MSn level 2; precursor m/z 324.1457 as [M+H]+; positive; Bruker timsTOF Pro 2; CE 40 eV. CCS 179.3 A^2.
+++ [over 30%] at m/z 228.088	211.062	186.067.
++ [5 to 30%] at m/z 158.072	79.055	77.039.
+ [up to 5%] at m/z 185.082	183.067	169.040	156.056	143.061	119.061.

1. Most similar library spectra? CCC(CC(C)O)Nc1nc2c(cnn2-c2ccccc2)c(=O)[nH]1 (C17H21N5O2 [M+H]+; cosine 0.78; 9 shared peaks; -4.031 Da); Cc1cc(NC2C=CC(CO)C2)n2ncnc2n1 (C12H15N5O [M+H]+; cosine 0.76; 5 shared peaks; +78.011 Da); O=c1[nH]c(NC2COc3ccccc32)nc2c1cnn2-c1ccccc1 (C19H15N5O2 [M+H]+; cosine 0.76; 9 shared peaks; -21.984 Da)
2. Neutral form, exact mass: 323.1382
3. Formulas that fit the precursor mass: C17H17N5O2 (+0.6 ppm), C11H23Cl2N7 (-2.4 ppm), C9H21N7O4S (+2.6 ppm), C16H21NO6 (+4.8 ppm), C10H22FN7S2 (+6.8 ppm); 34 CHNOPSFCl formulas within 10 ppm
4. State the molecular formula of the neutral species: C17H17N5O2
5. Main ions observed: 228.088 C11H10N5O+; 211.062 C11H7N4O+; 185.082 C10H9N4+; 183.067 C10H7N4+; 79.055 C6H7+; 77.039 C6H5+
6. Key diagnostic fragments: 77.039 = phenyl
7. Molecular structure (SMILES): O=c1[nH]c(NC2C=CC(CO)C2)nc2c1cnn2-c1ccccc1
